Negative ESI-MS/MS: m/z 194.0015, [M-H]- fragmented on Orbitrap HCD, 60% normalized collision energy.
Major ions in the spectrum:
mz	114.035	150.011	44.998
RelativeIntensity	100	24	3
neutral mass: 195.0087
precursor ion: C9H5ClNO2-
fragments: 150.011 C8H5ClN-; 114.035 C8H4N-
neutral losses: CO2 (carbon dioxide) to 150.011
formula: C9H6ClNO2
rdbe: 7
class: Organoheterocyclic compounds / Indoles and derivatives
groups: carboxylic acid; benzene ring; indole; aryl chloride
smiles: O=C(O)c1cc2cc(Cl)ccc2[nH]1
name: 5-Chloroindole-2-carboxylic acid
